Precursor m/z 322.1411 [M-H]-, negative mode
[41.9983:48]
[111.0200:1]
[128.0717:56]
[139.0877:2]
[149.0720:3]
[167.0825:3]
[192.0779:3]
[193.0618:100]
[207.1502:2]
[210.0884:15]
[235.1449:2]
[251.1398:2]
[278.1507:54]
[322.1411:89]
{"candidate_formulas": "C15H21N3O5 (+0.8 ppm), C12H22FN3O6 (-2.7 ppm), C18H26ClNS (+2.9 ppm), C16H17N7O (-3.3 ppm); 19 CHNOPSFCl formulas within 5 ppm", "formula": "C15H21N3O5", "fragments": "278.1507 C14H20N3O3-, 193.0618 C9H9N2O3-, 128.0717 C6H10NO2-", "neutral_losses": "CO2 (carbon dioxide) to 278.1507", "smiles": "CC1(C(=O)O)CCN(C(=O)C2CCC3(CC2)NC(=O)NC3=O)C1", "instrument": "Orbitrap ID-X, MSn scans merged into one pseudo-MS2", "collision_energy": "merged NCE 20/30/40/60"}
